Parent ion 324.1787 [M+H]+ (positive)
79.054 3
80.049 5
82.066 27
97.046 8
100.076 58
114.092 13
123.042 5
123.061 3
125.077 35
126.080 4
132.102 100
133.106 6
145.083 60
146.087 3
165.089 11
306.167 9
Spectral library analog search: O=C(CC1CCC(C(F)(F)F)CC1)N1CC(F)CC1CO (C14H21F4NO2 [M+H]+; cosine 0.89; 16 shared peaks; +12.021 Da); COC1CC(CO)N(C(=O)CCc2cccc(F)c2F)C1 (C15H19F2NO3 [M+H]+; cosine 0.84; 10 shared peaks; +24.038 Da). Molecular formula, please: C15H24F3NO3. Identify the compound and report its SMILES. COC1CC(CO)N(C(=O)CC2CCC(C(F)(F)F)CC2)C1. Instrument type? Bruker timsTOF Pro 2. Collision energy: 40 eV. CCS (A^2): 172.9.
